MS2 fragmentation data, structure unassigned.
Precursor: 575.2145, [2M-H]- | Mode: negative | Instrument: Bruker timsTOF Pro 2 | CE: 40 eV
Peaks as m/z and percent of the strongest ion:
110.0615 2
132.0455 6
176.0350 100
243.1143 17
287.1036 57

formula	C15H16N2O4
smiles	c1cc(NC(=O)C2(C#N)CCOCC2)cc(C(=O)O)c1C
